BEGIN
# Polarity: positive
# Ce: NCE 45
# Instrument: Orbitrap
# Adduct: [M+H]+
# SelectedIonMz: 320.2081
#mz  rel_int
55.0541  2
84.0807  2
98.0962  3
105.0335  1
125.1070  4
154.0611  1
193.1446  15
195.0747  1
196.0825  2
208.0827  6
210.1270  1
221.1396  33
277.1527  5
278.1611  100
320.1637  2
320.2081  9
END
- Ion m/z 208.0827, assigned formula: C8H10N5O2+
- Molecular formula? C16H25N5O2
- What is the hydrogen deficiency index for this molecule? 7
- What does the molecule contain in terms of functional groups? aniline nitrogen; imidazole; pyrimidine
- Putative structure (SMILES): CCCn1c(N2CCCCCC2)nc2c1c(=O)n(C)c(=O)n2C
